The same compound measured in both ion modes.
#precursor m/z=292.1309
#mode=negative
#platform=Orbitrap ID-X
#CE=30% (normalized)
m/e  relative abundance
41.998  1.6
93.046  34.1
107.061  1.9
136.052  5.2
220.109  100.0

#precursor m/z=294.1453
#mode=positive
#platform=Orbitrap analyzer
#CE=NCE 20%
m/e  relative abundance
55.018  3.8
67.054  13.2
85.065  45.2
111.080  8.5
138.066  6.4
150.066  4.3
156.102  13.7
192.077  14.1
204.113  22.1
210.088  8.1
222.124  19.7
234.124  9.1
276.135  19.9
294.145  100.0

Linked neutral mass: 293.1382 from 292.1309 as [M-H]-, 293.1380 from 294.1453 as [M+H]+
Question: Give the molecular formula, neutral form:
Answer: C14H19N3O4
Question: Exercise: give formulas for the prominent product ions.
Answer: from the [M+H]+ precursor, 276.135 C14H18N3O3+, 222.124 C11H16N3O2+, 204.113 C11H14N3O+, 192.077 C9H10N3O2+, 85.065 C5H9O+
Question: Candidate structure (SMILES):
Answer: Cc1cc(C(=O)N(CCC(=O)O)CC2CCCO2)ncn1
